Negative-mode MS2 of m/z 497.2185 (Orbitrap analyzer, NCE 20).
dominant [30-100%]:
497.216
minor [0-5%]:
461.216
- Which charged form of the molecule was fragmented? [M-H]-
- Monoisotopic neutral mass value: 498.2254
- Which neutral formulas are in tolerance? C28H34O8 (+0.8 ppm), C14H31F5N10O2S (-2.9 ppm), C22H27F5N8 (-4.2 ppm); 132 CHNOPSFCl formulas within 5 ppm
- Give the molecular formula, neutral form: C28H34O8
